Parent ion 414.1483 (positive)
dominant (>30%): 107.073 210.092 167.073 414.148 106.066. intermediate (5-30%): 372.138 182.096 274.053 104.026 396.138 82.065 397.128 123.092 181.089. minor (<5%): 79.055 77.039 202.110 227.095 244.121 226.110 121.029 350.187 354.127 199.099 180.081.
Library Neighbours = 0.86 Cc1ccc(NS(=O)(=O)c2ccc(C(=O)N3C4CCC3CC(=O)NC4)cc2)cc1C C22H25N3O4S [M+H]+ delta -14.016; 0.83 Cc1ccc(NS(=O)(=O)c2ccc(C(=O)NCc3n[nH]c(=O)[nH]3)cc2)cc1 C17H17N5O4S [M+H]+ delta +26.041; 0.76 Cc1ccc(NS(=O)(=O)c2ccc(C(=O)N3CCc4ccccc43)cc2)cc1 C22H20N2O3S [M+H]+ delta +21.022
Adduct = [M+H]+
Formula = C21H23N3O4S
Fragments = 396.138 C21H22N3O3S+; 372.138 C19H22N3O3S+; 274.053 C14H12NO3S+; 210.092 C14H12NO+; 182.096 C13H12N+; 107.073 C7H9N+; 106.066 C7H8N+; 82.065 C5H8N+
Neutral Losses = H2O (water) to 396.138
Groups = amide; lactam; aniline nitrogen; sulfonamide; benzene ring; pyrrolidine
Smiles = Cc1ccc(NS(=O)(=O)c2ccc(C(=O)N3C4CCC3CC(=O)NC4)cc2)cc1
Instrument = Bruker timsTOF Pro 2
Collision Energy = 20/40/60 eV combined
Ccs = 204.6
